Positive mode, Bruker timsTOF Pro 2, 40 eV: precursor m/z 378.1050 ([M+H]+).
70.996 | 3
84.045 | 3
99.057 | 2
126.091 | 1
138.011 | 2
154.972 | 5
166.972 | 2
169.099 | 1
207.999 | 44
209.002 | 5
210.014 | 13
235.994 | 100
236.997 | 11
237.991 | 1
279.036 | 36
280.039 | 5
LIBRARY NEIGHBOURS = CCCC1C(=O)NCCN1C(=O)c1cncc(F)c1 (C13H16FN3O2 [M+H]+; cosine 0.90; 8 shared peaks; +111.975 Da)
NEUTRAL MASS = 377.0965
CANDIDATE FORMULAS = C13H23ClF2NO5P (+1.8 ppm), C18H20ClN3O2S (+3.3 ppm), C15H24Cl2F3NS (+4.9 ppm), C10H15F4N5O6 (+5.0 ppm), C11H21ClFN3O8 (-6.4 ppm); 128 CHNOPSFCl formulas within 10 ppm
FORMULA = C18H20ClN3O2S
FRAGMENTS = 279.036 C13H12ClN2OS+, 235.994 C11H7ClNOS+, 210.014 C10H9ClNS+, 207.999 C10H7ClNS+
SMILES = Cc1nc(-c2cccc(Cl)c2)sc1C(=O)NC1CCN(C(C)C)C1=O
NAME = 2-(3-chlorophenyl)-4-methyl-N-[2-oxo-1-(propan-2-yl)pyrrolidin-3-yl]-1,3-thiazole-5-carboxamide
